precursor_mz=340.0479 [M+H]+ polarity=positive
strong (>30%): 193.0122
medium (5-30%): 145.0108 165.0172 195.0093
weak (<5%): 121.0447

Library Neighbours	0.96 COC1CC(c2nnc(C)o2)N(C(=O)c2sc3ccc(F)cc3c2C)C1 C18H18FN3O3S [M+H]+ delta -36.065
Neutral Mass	339.0399
Formula	C15H14FNO3S2
Fragments	193.0122 C10H6FOS+; 165.0172 C9H6FS+; 145.0108 C9H5S+
Groups	carboxylic acid; amide; thioether; benzene ring; thiophene; aryl fluoride
Smiles	Cc1c(C(=O)NC2(C(=O)O)CCSC2)sc2cccc(F)c12
Instrument	Bruker timsTOF Pro 2
Collision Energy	stepped 20/40/60 eV
Ccs	171.8
